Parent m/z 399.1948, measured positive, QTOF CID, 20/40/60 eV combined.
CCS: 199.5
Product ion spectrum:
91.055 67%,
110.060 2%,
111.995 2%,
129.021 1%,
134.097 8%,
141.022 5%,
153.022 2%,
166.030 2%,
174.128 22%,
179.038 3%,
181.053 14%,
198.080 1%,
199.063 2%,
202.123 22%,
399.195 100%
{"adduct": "[M+H]+", "neutral_mass": "398.1873", "formula": "C22H27ClN4O", "smiles": "O=C(NC1CCN(c2ncccc2Cl)C1)C1CCCN(Cc2ccccc2)C1", "name": "1-benzyl-N-[1-(3-chloropyridin-2-yl)pyrrolidin-3-yl]piperidine-3-carboxamide"}
